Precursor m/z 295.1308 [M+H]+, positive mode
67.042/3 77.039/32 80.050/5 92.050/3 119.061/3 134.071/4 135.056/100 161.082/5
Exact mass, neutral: 294.1229. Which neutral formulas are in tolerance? C15H14N6O (+2.1 ppm), C20H16F2 (+5.2 ppm), C14H18N2O5 (+6.6 ppm), C12H24ClN2O2P (-9.8 ppm); 33 CHNOPSFCl formulas within 10 ppm. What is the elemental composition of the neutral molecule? C15H14N6O. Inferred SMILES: O=C(Nc1cccc(-c2nnc[nH]2)c1)c1n[nH]c2c1CCC2. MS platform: Bruker timsTOF Pro 2. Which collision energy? 60 eV. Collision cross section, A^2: 178.6.
